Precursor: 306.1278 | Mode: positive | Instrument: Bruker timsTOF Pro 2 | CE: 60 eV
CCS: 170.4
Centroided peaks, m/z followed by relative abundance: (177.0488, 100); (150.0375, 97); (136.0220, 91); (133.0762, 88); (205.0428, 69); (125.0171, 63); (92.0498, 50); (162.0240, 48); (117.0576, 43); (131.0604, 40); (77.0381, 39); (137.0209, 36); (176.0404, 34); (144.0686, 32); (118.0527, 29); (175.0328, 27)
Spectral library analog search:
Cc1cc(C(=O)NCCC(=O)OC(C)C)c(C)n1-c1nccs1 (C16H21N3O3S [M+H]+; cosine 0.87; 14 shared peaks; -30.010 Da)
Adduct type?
[M+H]+
Neutral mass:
305.1198
Candidate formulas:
C10H22F2NO5P (+0.5 ppm), C10H14F3N7O (-2.2 ppm), C15H19N3O2S (+2.4 ppm), C13H21FNO4P (+4.3 ppm); 39 CHNOPSFCl formulas within 10 ppm
Which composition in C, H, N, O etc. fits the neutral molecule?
C15H19N3O2S
Fragmentation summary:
205.0428 C10H9N2OS+, 177.0488 C9H9N2S+, 176.0404 C9H8N2S+, 162.0240 C8H6N2S+, 133.0762 C8H9N2+, 131.0604 C8H7N2+, 92.0498 C6H6N+, 77.0381 C6H5+
Functional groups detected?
amide, alcohol, thiazole
Name:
N-cyclopropyl-N-(2-hydroxyethyl)-2,5-dimethyl-1-(1,3-thiazol-2-yl)-1H-pyrrole-3-carboxamide
Annotation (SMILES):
c1cnc(-n2c(C)cc(C(=O)N(CCO)C3CC3)c2C)s1
